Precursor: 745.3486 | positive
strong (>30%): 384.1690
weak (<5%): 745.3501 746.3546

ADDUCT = [2M+Na]+
FORMULA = C22H23N3O2
FRAGMENTS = 384.1690 C22H23N3NaO2+
INSTRUMENT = Bruker timsTOF Pro 2
COLLISION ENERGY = stepped 20/40/60 eV
CCS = 269.9
